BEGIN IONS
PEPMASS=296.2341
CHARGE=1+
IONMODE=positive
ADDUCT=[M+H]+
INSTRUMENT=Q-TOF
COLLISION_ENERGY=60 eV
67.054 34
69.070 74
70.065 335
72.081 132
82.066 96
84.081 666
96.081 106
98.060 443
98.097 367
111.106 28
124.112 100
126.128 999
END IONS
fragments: 126.128 C8H16N+, 124.112 C8H14N+, 98.097 C6H12N+, 98.060 C5H8NO+, 96.081 C6H10N+, 84.081 C5H10N+, 72.081 C4H10N+, 70.065 C4H8N+
formula: C16H29N3O2
groups: amide, lactam, tertiary amine, piperidine
smiles: CCCN1CCC(N(C)C(=O)CC2CCCC(=O)N2)CC1
